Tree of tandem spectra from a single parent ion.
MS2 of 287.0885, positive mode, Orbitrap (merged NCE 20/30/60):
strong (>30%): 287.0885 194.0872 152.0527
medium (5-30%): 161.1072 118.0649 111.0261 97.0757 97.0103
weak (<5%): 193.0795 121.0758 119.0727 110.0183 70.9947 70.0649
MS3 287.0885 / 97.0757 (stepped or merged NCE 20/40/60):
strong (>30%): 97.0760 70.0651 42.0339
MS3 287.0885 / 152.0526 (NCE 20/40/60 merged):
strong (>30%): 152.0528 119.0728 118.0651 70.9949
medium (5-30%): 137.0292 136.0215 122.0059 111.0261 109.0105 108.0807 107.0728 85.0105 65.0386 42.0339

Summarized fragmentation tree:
C12H19N2O2S2+, minus C7H10O2S2 gives C5H9N2+
C12H19N2O2S2+, minus C4H9NO2S gives C8H10NS+
Adduct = [M+H-H2O]+
Formula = C12H20N2O3S2
Smiles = CCS(=O)(=O)N1CCN(CC(O)c2cccs2)CC1
